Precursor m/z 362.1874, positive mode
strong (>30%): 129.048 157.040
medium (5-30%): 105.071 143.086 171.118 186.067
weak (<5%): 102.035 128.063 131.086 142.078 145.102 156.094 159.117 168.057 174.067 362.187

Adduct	[M+H]+
Neutral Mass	361.1790
Candidate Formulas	C17H26F3N3S (+0.5 ppm), C9H22F3N9O3 (+1.0 ppm), C22H23N3O2 (+3.0 ppm); 56 CHNOPSFCl formulas within 10 ppm
Formula	C22H23N3O2
Fragments	186.067 C10H8N3O+; 157.040 C9H5N2O+; 143.086 C11H11+
Rdbe	13
Smiles	Cc1ccc(C2OCCCC2CNC(=O)c2ccnc3ccncc23)cc1
Instrument	Bruker timsTOF Pro 2
Collision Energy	40 eV
Ccs	187.9
